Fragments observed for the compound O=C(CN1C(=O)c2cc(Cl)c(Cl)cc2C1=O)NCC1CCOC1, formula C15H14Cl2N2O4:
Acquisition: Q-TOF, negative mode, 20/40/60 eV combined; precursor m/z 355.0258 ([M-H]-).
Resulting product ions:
high: [227.9631 [C9H4Cl2NO2-]]
mid: [355.0260 [C15H13Cl2N2O4-]	199.9667 [C8H4Cl2NO-]	213.9452]
low: [144.9593	144.9635 [C6H3Cl2-]	123.9985]
CCS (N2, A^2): 173.8
